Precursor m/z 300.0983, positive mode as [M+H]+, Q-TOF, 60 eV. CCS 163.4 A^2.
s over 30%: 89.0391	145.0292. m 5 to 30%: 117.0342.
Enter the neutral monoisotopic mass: 299.0906. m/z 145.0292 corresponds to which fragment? C9H5O2+. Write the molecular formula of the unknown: C15H13N3O4. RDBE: 11. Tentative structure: O=C(c1coc2ccccc12)N1CCOCC1c1ncon1.
